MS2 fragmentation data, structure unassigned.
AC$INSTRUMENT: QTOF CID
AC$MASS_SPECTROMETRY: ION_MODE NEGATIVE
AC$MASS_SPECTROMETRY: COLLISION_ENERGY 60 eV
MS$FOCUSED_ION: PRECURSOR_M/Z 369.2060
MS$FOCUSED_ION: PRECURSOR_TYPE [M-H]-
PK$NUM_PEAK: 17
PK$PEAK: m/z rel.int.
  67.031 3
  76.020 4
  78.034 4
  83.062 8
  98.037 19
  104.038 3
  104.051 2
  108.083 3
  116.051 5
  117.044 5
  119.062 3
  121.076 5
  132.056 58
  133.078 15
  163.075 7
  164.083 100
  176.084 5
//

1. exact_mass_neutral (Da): 370.2117
2. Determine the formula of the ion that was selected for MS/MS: C19H25N6O2-
3. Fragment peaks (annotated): 176.084 C9H10N3O-; 164.083 C8H10N3O-; 132.056 C7H6N3-; 116.051 C8H6N-; 98.037 C3H4N3O-
4. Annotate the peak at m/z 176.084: C9H10N3O-
5. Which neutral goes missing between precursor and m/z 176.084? C10H15N3O
6. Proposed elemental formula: C19H26N6O2
7. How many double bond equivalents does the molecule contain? 10
8. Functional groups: amide, aniline nitrogen, pyridine, pyrrolidine
9. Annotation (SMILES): CNc1ncccc1C(=O)N1CCC(C2CC2)C1c1n[nH]c(=O)n1C(C)C
